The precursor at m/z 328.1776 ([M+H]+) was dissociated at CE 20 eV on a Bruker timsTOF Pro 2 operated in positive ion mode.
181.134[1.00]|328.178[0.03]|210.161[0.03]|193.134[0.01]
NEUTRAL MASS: 327.1695
CANDIDATE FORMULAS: C17H21N5O2 (+2.4 ppm), C14H25ClF3N3 (+4.3 ppm), C15H20F3N5 (+9.9 ppm); 31 CHNOPSFCl formulas within 10 ppm
FORMULA: C17H21N5O2
FRAGMENTS: 210.161 C11H20N3O+; 181.134 C10H17N2O+
SMILES: c1(C(=O)N2CC(C)(C)C2c2nccn2CCOC)ccc(C#N)[nH]1
